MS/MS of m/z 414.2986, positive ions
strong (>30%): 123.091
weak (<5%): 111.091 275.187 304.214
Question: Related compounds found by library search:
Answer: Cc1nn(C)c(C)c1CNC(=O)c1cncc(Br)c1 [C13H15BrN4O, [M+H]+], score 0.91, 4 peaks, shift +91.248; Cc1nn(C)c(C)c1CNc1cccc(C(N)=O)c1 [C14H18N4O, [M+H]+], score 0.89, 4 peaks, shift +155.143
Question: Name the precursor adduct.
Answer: [M+H]+
Question: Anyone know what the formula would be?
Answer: C22H35N7O
Question: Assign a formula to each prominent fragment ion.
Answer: 123.091 C7H11N2+
Question: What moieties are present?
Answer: amide, piperidine, pyrazole, pyrimidine
Question: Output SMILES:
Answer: CCCNc1cc(N2CCC(CCC(=O)NCc3c(C)nn(C)c3C)CC2)ncn1
Question: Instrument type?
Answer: Orbitrap ID-X
Question: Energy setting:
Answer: NCE 45
